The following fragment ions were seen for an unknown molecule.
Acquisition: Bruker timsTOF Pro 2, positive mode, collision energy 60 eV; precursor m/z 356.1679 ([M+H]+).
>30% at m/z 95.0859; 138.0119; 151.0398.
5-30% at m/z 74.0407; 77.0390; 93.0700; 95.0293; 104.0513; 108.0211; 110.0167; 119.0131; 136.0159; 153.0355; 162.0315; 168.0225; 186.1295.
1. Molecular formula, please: C18H23F2NO4
2. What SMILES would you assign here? COc1cccc(C(=O)N2CCOC3(CCCCC3)C2)c1OC(F)F
